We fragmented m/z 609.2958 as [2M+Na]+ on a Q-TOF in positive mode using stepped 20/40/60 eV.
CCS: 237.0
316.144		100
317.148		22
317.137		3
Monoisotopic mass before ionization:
293.1540
Which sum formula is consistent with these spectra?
C15H20FN3O2
